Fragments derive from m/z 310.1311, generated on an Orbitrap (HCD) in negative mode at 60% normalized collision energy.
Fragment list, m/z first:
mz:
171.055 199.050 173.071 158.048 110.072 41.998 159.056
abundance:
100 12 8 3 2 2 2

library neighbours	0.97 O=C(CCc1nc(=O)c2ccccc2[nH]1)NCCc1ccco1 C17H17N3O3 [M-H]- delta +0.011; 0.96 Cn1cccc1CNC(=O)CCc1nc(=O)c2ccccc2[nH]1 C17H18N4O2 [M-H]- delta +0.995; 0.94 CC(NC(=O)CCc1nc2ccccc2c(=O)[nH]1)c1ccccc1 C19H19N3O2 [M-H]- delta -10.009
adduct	[M-H]-
formula	C16H17N5O2
precursor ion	C16H16N5O2-
smiles	c1(=O)nc(CCC(=O)Nc2c(C)n[nH]c2C)[nH]c2ccccc12
